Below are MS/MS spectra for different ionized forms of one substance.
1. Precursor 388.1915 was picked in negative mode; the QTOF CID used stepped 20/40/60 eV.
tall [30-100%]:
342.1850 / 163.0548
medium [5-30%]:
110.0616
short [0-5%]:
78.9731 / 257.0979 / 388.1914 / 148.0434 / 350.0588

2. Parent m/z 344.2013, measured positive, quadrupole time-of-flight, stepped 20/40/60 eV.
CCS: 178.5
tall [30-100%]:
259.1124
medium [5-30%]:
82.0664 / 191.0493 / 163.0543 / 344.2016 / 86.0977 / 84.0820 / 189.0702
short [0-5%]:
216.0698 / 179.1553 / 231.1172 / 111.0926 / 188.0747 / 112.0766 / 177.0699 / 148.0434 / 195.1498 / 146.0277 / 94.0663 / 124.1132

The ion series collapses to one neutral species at 343.1933 from 388.1915 as [M+HCOO]-, 343.1940 from 344.2013 as [M+H]+.
1. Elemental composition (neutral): C16H29N3O3S
2. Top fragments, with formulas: from the [M+H]+ precursor, 259.1124 C11H19N2O3S+, 216.0698 C9H14NO3S+, 86.0977 C5H12N+, 84.0820 C5H10N+, 82.0664 C5H8N+
3. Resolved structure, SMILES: C1CCN(S(=O)(=O)N2CCC(C(=O)NC(C)CC=C)CC2)CC1
